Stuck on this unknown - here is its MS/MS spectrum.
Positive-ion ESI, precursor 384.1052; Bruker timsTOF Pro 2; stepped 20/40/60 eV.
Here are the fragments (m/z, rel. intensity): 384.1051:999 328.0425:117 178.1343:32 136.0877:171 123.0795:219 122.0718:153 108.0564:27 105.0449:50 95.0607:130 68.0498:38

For [M+H]+ the neutral molecule weighs 384.1052 - 1.0073 = 383.0979.
formula_candidates=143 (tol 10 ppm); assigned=C16H21N3O4S2; error=+1.5 ppm; rdbe=8
Formulas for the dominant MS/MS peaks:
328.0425 C12H14N3O4S2+, loss of butene (C4H8)
178.1343 C10H16N3+, loss of C6H6O4S2
136.0877 C7H10N3+, loss of C9H12O4S2
122.0718 C6H8N3+, loss of C10H14O4S2
105.0449 C6H5N2+, loss of C10H17NO4S2
Fragment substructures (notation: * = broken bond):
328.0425 *n1ncc(NS(=O)(=O)c2cc(C)c(C(=O)O)s2)c1C1CC1
178.1343 *Nc1cnn(CC(C)C)c1C1CC1
122.0718 *Nc1cnn(*)c1C1CC1
105.0449 *c1cnn(*)c1C1CC1
ID: Cc1cc(S(=O)(=O)Nc2cnn(CC(C)C)c2C2CC2)sc1C(=O)O  FORMULA: C16H21N3O4S2
